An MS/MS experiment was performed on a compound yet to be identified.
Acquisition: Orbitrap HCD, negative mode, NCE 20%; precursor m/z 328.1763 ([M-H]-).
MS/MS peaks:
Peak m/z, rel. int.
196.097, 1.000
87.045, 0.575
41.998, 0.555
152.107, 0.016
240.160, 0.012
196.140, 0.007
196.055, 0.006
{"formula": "C16H27NO6", "smiles": "CC(OC(=O)NCC1(CC(=O)O)CCCCC1)OC(=O)C(C)C", "name": "Gabapentin enacarbil"}
